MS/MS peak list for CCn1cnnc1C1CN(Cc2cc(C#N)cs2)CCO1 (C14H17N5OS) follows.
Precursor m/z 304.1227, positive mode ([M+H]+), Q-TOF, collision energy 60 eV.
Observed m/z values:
strong (>30%): 122.0066 [C6H4NS+]
medium (5-30%): 94.9956 [C5H3S+] 78.0343 [C5H4N+]
weak (<5%): 70.0401 [C2H4N3+] 68.9795 81.9872 [C4H2S+] 95.9908 96.0564 [C4H6N3+]
CCS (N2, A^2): 171.6
